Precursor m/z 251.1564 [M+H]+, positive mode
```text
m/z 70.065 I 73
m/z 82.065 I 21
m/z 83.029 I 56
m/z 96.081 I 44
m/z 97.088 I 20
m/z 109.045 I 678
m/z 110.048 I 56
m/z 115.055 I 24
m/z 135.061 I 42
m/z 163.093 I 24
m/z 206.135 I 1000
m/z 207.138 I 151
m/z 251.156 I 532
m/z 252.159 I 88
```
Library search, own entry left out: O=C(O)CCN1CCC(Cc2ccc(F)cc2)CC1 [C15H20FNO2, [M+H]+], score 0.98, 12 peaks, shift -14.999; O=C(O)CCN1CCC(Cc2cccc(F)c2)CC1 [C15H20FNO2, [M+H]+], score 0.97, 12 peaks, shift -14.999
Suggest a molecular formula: C14H19FN2O
Inferred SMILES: NC(=O)CN1CCC(Cc2ccccc2F)CC1
Which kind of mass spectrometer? Bruker timsTOF Pro 2
CE: 20/40/60 eV combined
Collision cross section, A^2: 160.5
